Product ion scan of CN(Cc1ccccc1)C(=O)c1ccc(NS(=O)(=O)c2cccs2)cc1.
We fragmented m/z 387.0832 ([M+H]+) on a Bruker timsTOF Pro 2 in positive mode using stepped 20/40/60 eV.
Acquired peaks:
intense (> 30 %):
91.055 [C7H7+],387.084 [C19H19N2O3S2+]
moderate (5–30 %):
240.127 [C15H16N2O+],265.995 [C11H8NO3S2+]
faint (≤ 5 %):
132.069 [C8H8N2+],181.992 [C7H4NO3S+],210.092 [C14H12NO+],279.026 [C12H11N2O2S2+]
Collision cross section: 195.0
